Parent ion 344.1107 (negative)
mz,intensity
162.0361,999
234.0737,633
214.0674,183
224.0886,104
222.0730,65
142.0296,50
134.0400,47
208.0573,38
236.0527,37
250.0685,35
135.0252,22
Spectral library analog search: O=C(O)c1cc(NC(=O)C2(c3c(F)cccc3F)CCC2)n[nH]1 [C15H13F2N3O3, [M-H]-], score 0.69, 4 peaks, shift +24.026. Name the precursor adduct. [M-H]-. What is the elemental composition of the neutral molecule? C19H17F2NO3. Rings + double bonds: 11. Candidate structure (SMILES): Cc1ccc(C(=O)O)cc1NC(=O)C1(c2ccc(F)cc2F)CCC1. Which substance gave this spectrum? 3-[1-(2,4-difluorophenyl)cyclobutaneamido]-4-methylbenzoic acid. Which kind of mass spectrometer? Bruker timsTOF Pro 2. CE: 60 eV. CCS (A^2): 175.2.
